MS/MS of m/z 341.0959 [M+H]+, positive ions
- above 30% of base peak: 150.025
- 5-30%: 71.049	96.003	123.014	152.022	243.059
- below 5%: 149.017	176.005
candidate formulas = C18H16N2O3S (+1.4 ppm), C10H20N4O5S2 (+3.3 ppm), C13H17ClN6OS (+3.9 ppm), C10H21ClN6OS2 (-6.0 ppm); 96 CHNOPSFCl formulas within 10 ppm
formula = C18H16N2O3S
fragments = 243.059 C13H11N2OS+, 150.025 C7H6N2S+, 123.014 C6H5NS+, 71.049 C4H7O+
smiles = c1(Oc2ccc3nc(NC(=O)C4CCCO4)sc3c2)ccccc1
name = N-(6-phenoxy-1,3-benzothiazol-2-yl)oxolane-2-carboxamide
instrument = Bruker timsTOF Pro 2
collision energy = 60 eV
ccs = 185.3
